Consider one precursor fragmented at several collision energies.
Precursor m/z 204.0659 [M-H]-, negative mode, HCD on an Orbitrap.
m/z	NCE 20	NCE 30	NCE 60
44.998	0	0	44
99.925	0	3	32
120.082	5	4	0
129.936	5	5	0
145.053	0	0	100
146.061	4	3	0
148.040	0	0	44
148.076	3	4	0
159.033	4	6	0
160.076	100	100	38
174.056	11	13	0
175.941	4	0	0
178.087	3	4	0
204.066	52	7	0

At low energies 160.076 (C10H10NO-) dominates the spectrum; 145.053 (C9H7NO-) does so at high energies.
FRAGMENTS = 174.056 C10H8NO2-; 160.076 C10H10NO-; 148.040 C8H6NO2-; 145.053 C9H7NO-; 44.998 CHO2-
FORMULA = C11H11NO3
SMILES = c1cc2c(cc1C(=O)O)N(C)C(=O)CC2
